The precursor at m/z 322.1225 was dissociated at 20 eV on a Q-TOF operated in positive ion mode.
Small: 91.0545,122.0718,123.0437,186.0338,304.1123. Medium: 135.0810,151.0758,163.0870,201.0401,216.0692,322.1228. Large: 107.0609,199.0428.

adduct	[M+H]+
formula	C15H19N3O3S
groups	sulfonamide, benzene ring
smiles	CCOc1ccc(S(=O)(=O)NC(C)c2cnccn2)cc1C
